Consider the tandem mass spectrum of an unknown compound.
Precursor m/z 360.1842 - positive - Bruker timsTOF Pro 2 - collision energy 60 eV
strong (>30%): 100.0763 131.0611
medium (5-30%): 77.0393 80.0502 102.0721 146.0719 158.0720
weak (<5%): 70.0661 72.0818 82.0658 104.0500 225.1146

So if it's [M+H]+, the molecule itself is 360.1842 - 1.0073 = 359.1769 Da.
formula_candidates=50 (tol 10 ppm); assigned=C18H22FN5O2; error=+3.3 ppm; rdbe=10
How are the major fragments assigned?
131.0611 C5H8FN2O+, loss of C13H15N3O
104.0500 C7H6N+, loss of C11H17FN4O2
102.0721 C5H9FN+, loss of C13H14N4O2
100.0763 C5H10NO+, loss of C13H13FN4O; methylene-morpholinium
82.0658 C5H8N+, loss of C13H15FN4O2
So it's O=C(C1CC(F)CN1Cc1nncn1-c1ccccc1)N1CCOCC1, which fits C18H22FN5O2.
